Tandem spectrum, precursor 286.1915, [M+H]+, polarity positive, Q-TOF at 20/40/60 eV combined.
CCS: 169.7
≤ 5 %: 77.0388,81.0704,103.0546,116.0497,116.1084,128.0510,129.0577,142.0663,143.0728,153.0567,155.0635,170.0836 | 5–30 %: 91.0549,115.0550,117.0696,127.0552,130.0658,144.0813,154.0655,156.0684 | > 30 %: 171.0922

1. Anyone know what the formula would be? C17H23N3O
2. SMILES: n1cc(CNC2CCC(O)CC2)c(-c2cccc(C)c2)[nH]1
